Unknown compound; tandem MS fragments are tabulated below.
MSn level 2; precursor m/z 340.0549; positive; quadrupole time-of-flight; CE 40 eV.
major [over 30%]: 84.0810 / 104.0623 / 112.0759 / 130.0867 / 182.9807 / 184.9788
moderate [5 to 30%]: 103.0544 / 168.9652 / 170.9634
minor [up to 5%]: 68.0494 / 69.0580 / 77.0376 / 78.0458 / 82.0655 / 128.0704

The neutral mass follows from [M+H]+ as 340.0549 - 1.0073 = 339.0476 Da.
Elemental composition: C15H18BrNO3, +1.8 ppm, RDBE 7.
Assigned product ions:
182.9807 C8H8Br+, loss of C7H11NO3
168.9652 C7H6Br+, loss of C8H13NO3
130.0867 C6H12NO2+, loss of C9H7BrO
112.0759 C6H10NO+, loss of C9H9BrO2
104.0623 C8H8+, loss of C7H11BrNO3
103.0544 C8H7+, loss of C7H12BrNO3
84.0810 C5H10N+, loss of C10H9BrO3
Final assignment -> 1-[3-(2-bromophenyl)propanoyl]-3-methylpyrrolidine-3-carboxylic acid, C15H18BrNO3, CC1(C(=O)O)CCN(C(=O)CCc2ccccc2Br)C1
